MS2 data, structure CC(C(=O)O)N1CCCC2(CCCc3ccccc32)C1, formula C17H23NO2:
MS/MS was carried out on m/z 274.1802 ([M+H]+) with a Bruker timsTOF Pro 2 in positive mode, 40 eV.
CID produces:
data = {
    157.102: (6, "C12H13+"),
    143.086: (64, "C11H11+"),
    142.079: (4, "C11H10+"),
    141.071: (4, "C11H9+"),
    131.086: (100, "C10H11+"),
    129.071: (51, "C10H9+"),
    128.063: (42, "C10H8+"),
    127.055: (8, "C10H7+"),
    117.071: (56, "C9H9+"),
    115.055: (15, "C9H7+"),
    105.071: (4, "C8H9+"),
    91.055: (21, "C7H7+")
}
Ion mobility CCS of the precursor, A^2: 164.7
